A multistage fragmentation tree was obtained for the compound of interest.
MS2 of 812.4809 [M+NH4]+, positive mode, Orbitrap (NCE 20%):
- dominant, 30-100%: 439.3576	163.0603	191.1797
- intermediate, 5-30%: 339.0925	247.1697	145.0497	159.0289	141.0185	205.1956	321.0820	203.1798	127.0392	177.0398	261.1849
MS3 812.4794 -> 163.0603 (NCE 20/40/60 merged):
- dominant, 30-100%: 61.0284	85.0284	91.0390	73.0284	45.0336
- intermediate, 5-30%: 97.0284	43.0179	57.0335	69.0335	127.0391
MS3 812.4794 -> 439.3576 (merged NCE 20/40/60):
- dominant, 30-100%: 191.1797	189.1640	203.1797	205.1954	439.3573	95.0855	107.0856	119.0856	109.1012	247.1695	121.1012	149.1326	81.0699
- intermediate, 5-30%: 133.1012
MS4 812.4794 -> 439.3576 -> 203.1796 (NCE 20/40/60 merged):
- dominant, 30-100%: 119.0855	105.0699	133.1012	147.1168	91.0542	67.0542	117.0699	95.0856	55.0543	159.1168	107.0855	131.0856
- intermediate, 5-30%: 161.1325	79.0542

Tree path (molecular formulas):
C42H70NO14+ -(C36H59NO9)-> C6H11O5+
C42H70NO14+ -(C12H23NO12)-> C30H47O2+ -(C15H24O2)-> C15H23+
{"formula": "C42H66O14", "class": "Prenol lipids / Terpene glycosides", "name": "Calenduloside G", "smiles": "C1(CO)OC(OC2C(O)C(OC3CCC4(C)C(CCC5(C)C4CC=C4C6CC(C)(C)CCC6(C(=O)O)CCC45C)C3(C)C)OC(C(=O)O)C2O)C(O)C(O)C1O", "main_family": "Araliaceae"}
